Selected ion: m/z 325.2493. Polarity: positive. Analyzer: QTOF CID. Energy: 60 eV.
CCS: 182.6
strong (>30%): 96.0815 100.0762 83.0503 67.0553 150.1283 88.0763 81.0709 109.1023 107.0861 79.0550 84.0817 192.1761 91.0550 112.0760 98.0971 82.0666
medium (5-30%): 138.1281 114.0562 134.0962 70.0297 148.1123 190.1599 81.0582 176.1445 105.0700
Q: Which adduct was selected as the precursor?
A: [M+H]+
Q: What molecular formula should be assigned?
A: C18H32N2O3
Q: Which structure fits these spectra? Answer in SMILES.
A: CC1CCC(O)(CN2CC(C)C(C(=O)N3CCOCC3)C2)CC1
